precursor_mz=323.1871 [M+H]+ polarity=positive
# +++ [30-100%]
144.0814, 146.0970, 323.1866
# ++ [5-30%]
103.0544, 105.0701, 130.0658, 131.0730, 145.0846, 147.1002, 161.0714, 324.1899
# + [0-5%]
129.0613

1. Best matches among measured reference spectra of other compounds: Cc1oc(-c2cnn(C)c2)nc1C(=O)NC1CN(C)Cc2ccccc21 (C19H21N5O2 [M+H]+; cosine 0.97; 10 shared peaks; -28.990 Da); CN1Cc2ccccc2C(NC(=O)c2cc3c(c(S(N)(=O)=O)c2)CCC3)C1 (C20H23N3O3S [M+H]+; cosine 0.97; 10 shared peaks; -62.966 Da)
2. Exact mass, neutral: 322.1794
3. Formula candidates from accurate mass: C19H22N4O (+1.4 ppm), C17H27N2O2P (-3.7 ppm), C16H28F2O2S (+6.3 ppm); 26 CHNOPSFCl formulas within 10 ppm
4. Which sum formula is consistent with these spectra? C19H22N4O
5. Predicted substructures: amide, tertiary amine, benzene ring, pyrimidine
6. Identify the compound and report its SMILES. Cc1ncc(C(=O)NC2CN(C)Cc3ccccc32)c(C2CC2)n1
7. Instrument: Bruker timsTOF Pro 2
8. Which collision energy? 20/40/60 eV combined
9. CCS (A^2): 180.2
